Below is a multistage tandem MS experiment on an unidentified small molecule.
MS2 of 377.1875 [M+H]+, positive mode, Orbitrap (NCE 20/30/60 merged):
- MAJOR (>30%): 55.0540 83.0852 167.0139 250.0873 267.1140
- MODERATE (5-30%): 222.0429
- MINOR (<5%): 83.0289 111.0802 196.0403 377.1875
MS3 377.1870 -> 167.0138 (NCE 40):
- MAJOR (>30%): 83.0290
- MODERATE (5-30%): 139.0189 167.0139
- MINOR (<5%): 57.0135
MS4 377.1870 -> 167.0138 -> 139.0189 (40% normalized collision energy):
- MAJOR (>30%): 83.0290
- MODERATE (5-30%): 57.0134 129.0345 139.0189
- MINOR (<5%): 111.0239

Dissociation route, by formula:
C20H26FN2O4+ -(C12H22N2O)-> C8H4FO3+ -(CO)-> C7H4FO2+
- Formula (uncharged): C20H25FN2O4
- Any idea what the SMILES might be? C1CCCC(C(=O)NC2CCN(C(=O)c3ccc(C(=O)O)cc3F)CC2)C1
